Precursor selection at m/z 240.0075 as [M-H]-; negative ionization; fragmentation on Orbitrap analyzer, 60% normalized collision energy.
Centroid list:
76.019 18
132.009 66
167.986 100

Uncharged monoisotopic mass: 241.0142
Deduce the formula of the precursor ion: C10H7ClNO4-
Peak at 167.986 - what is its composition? C7H3ClNO2-
Which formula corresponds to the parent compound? C10H8ClNO4
What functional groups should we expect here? carboxylic acid; benzene ring; aryl chloride
Candidate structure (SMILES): O=C(O)CCn1c(=O)oc2cc(Cl)ccc21
